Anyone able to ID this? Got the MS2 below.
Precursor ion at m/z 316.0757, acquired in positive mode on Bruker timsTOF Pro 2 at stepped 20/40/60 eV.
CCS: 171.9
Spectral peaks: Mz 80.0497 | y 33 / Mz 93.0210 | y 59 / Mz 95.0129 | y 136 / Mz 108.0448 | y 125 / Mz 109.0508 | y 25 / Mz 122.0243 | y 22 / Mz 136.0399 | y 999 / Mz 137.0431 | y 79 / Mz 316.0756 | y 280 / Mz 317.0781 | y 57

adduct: [M+H]+
formula: C15H13N3O3S
smiles: COc1ccc2nc(NC(=O)c3ccc(OC)nc3)sc2c1
